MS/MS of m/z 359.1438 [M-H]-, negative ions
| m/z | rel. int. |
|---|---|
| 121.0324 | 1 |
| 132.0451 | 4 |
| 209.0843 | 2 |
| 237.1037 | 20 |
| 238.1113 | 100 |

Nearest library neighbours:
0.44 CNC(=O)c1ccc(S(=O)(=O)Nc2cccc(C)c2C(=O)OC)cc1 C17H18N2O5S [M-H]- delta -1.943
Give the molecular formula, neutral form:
C19H24N2O3S
What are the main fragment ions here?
238.1113 C15H14N2O-, 237.1037 C15H13N2O-, 132.0451 C8H6NO-
Determine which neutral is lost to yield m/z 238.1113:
C4H9O2S
What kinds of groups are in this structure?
amide; sulfone; primary amine; benzene ring
Tentative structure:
CC(C)(C)S(=O)(=O)Cc1cccc(NC(=O)c2cccc(CN)c2)c1
MS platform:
Bruker timsTOF Pro 2
Energy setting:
40 eV
CCS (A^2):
193.5
